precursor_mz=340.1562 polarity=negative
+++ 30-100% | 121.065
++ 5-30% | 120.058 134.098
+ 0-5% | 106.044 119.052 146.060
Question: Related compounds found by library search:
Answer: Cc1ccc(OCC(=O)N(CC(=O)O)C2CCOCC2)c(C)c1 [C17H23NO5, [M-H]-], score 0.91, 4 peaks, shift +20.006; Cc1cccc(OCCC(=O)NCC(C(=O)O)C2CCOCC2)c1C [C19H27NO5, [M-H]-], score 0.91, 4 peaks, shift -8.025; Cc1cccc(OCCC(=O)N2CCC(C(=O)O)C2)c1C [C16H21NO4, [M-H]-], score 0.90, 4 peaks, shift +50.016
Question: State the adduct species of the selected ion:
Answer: [M-H]-
Question: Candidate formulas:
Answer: C13H20F5N5 (-1.2 ppm), C20H23NO4 (+2.3 ppm), C14H24N5O3P (+5.3 ppm), C13H28NO7P (+9.2 ppm); 40 CHNOPSFCl formulas within 10 ppm
Question: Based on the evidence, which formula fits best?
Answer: C20H23NO4
Question: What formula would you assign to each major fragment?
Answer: 134.098 C9H12N-, 121.065 C8H9O-, 120.058 C8H8O-
Question: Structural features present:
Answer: carboxylic acid, amide, benzene ring
Question: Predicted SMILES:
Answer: Cc1cc(C(=O)Nc2ccccc2C(C)C)cc(C)c1OCC(=O)O
Question: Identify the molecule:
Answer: 2-(2,6-dimethyl-4-{[2-(propan-2-yl)phenyl]carbamoyl}phenoxy)acetic acid
Question: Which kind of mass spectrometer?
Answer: Bruker timsTOF Pro 2
Question: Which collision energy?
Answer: 60 eV
Question: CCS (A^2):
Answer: 196.3
